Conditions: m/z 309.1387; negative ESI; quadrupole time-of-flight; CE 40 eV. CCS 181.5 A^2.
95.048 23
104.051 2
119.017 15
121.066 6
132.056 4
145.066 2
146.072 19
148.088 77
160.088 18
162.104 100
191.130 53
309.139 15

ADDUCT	[M-H]-
NEUTRAL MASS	310.1463
CANDIDATE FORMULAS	C14H22N4O2S (-1.2 ppm), C15H28Cl2O2 (-2.1 ppm), C11H20F2N4O4 (+2.3 ppm), C9H17F3N8O (-5.7 ppm); 30 CHNOPSFCl formulas within 10 ppm
FORMULA	C14H22N4O2S
GROUPS	sulfonamide; pyrrolidine
SMILES	C1C(C2CC2)C(c2nc(C)n[nH]2)CN1S(=O)(=O)C1(C)CC1
